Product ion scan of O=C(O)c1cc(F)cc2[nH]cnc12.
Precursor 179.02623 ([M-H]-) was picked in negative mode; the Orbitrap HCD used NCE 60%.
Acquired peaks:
41.01406 24
50.00312 5
64.01874 42
65.01397 7
74.00306 9
88.01873 29
115.02960 74 C7H3N2-
135.03577 100 C7H4FN2-
